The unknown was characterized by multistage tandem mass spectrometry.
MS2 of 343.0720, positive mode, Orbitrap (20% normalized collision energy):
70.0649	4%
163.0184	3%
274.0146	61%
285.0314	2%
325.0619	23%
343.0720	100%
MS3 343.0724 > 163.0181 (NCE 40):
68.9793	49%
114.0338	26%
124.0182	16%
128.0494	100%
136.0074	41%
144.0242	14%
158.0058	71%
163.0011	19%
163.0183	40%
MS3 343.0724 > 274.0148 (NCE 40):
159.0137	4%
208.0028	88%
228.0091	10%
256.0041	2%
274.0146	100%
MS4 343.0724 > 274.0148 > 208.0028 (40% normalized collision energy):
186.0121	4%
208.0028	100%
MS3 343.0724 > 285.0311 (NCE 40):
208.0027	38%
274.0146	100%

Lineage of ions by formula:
C15H14F3N2O2S+ -(C3H6O)-> C12H8F3N2OS+
Question: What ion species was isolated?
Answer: [M+H]+
Question: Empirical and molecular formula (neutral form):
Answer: C15H13F3N2O2S
Question: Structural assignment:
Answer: CC1(O)CN(C(=O)c2nc(-c3cccc(C(F)(F)F)c3)cs2)C1
